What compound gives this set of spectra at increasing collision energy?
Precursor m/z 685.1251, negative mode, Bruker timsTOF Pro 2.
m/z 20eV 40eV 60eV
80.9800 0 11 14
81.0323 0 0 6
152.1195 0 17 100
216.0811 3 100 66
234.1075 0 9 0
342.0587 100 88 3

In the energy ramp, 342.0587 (C13H16N3O4S2-) starts as the base peak and 152.1195 (C8H14N3-) ends as it.
{"adduct": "[2M-H]-", "fragments": "342.0587 C13H16N3O4S2-; 216.0811 C8H14N3O2S-; 152.1195 C8H14N3-; 80.9800 C4HS-", "formula": "C13H17N3O4S2", "smiles": "CC(C)CCn1ccc(NS(=O)(=O)c2cc(C(=O)O)cs2)n1"}
